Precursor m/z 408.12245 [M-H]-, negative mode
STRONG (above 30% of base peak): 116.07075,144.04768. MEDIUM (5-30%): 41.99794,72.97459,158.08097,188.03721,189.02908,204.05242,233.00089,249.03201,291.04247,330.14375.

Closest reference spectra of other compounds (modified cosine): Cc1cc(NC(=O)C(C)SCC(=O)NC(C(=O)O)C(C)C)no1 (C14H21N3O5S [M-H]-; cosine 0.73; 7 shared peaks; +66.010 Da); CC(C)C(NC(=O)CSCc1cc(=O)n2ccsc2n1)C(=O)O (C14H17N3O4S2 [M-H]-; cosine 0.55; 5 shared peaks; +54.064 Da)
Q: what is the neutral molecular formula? C18H23N3O6S
What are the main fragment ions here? 233.00089 C10H5N2O3S-, 189.02908 C9H5N2O3-, 188.03721 C7H10NO3S-, 158.08097 C7H12NO3-, 144.04768 C6H10NOS-, 116.07075 C5H10NO2-, 72.97459 C2HOS-, 41.99794 CNO-
Structurally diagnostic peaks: 41.99794 = cyanate
Give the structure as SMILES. COc1cc2[nH]c(CSCC(=O)NC(C(=O)O)C(C)C)nc(=O)c2cc1OC
Instrument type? Orbitrap ID-X
CE: merged NCE 20/30/60
